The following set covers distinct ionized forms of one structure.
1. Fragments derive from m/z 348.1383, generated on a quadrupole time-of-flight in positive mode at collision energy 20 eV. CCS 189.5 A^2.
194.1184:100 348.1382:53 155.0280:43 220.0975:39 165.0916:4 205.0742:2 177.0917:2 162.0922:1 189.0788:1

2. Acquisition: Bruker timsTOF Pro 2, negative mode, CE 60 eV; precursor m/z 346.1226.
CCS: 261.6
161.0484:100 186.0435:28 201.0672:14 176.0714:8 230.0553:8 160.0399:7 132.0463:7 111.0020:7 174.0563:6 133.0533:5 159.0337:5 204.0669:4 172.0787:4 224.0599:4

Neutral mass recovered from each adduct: 347.1310 from 348.1383 as [M+H]+; 347.1299 from 346.1226 as [M-H]-.
1. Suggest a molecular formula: C17H21N3O3S
2. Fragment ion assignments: from the [M+H]+ precursor, 220.0975 C12H14NO3+; 194.1184 C11H16NO2+; 165.0916 C10H13O2+; 155.0280 C6H7N2OS+
3. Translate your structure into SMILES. CCc1cnc(NC(=O)N2CCc3cc(OC)c(OC)cc3C2)s1
4. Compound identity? N-(5-ethyl-1,3-thiazol-2-yl)-6,7-dimethoxy-1,2,3,4-tetrahydroisoquinoline-2-carboxamide
